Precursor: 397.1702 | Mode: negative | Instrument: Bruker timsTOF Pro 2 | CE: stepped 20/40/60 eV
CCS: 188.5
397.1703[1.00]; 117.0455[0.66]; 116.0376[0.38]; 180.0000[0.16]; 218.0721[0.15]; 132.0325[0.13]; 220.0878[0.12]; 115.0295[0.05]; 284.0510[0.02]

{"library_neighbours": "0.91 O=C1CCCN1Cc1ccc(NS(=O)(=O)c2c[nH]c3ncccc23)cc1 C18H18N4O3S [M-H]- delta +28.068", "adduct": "[M-H]-", "neutral_mass": "398.1776", "candidate_formulas": "C21H26N4O2S (-0.4 ppm), C21H32ClO3P (-0.7 ppm), C19H33Cl2FO3 (-4.0 ppm), C17H26N4O7 (-6.7 ppm); 103 CHNOPSFCl formulas within 10 ppm", "formula": "C21H26N4O2S", "fragments": "180.0000 C7H4N2O2S-, 117.0455 C7H5N2-, 116.0376 C7H4N2-, 115.0295 C7H3N2-", "rdbe": "11", "smiles": "CN(Cc1ccccc1NS(=O)(=O)c1c[nH]c2ncccc12)C1CCCCC1"}
